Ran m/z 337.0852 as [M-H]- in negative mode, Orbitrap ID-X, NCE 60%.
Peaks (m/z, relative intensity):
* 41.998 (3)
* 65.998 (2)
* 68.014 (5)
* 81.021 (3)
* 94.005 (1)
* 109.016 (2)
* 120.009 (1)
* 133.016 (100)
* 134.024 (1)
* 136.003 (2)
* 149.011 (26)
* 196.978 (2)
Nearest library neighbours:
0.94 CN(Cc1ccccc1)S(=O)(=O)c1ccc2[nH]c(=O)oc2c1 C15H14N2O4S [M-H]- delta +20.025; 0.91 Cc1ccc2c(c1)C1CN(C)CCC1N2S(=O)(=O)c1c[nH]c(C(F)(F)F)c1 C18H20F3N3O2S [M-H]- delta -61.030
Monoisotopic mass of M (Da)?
338.0936
Formulas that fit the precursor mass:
C12H16F2N2O7 (-0.2 ppm), C10H19ClN6O3S (-0.9 ppm), C15H18N2O5S (-3.4 ppm), C9H17F3N2O8 (-3.6 ppm); 49 CHNOPSFCl formulas within 5 ppm
What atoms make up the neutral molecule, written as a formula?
C15H18N2O5S
Resolved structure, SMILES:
c1(S(=O)(=O)N2CCOC3(CCCC3)C2)ccc2[nH]c(=O)oc2c1
